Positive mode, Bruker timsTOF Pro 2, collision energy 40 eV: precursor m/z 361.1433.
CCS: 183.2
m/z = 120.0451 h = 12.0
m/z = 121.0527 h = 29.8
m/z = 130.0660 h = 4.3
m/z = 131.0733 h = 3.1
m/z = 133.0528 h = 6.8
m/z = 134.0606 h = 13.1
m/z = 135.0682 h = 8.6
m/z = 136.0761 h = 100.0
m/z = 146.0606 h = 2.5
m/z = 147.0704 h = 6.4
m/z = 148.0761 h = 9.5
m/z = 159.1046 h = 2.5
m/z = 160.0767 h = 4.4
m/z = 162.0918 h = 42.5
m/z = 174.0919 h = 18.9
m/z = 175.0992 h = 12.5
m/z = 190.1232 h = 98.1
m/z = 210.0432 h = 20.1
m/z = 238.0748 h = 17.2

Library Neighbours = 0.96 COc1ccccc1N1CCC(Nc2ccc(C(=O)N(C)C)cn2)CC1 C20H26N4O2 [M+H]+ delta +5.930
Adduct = [M+H]+
Candidate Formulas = C12H25FN2O7S (-1.7 ppm), C18H21ClN4O2 (+2.0 ppm), C12H23ClF2N4O4 (-4.3 ppm); 94 CHNOPSFCl formulas within 10 ppm
Formula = C18H21ClN4O2
Precursor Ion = C18H22ClN4O2+
Smiles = COc1ccccc1N1CCC(Nc2ncc(C(N)=O)cc2Cl)CC1
